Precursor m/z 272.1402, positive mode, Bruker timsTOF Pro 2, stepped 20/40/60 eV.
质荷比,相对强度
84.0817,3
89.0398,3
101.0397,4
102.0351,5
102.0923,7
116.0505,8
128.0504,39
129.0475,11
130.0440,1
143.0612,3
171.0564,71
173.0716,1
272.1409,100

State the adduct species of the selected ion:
[M+H]+
Q: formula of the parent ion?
C15H18N3O2+
Top-ranked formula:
C15H17N3O2
Molecular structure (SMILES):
CC1C(O)CCN1C(=O)c1cnc2ccccc2c1N
Name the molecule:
(2S,3S)-1-(4-aminoquinoline-3-carbonyl)-2-methylpyrrolidin-3-ol
